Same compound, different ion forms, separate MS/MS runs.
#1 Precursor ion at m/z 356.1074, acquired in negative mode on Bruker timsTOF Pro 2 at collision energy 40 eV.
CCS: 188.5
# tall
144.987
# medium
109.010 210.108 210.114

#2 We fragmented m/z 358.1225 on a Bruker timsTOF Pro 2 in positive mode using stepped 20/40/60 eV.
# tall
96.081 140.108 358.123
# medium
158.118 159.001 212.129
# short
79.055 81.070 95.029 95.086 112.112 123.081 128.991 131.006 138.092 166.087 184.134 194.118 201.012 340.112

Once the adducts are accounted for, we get 357.1147 from 356.1074 as [M-H]-, 357.1152 from 358.1225 as [M+H]+.
FORMULA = C17H21ClFNO4
FRAGMENTS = from the [M+H]+ precursor, 212.129 C11H18NO3+; 159.001 C7H5ClFO+; 158.118 C8H16NO2+; 140.108 C8H14NO+; 96.081 C6H10N+
SMILES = O=C(O)CCC1CCCN(C(=O)CCOc2ccc(F)cc2Cl)C1
